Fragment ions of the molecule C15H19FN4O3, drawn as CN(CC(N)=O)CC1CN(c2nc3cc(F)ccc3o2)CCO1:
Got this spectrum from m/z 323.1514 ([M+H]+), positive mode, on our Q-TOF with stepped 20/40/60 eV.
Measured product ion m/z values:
S > 30 %: [323.152]
M 5–30 %: [152.051 179.062 235.088 278.130]
W ≤ 5 %: [111.025 127.087 233.072]
Collision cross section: 167.6
